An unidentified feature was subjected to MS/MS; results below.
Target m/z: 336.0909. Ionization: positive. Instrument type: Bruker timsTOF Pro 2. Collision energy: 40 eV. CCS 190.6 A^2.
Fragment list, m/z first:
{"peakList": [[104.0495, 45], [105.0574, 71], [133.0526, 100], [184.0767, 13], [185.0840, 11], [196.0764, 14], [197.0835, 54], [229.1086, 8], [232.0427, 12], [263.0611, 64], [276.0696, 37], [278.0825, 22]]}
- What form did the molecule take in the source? [M+H]+
- Which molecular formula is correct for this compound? C16H17NO5S
- What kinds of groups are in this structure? amide; sulfone; methoxy; benzene ring
- In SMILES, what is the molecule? COCC(=O)Nc1ccc(Oc2ccc(S(C)(=O)=O)cc2)cc1
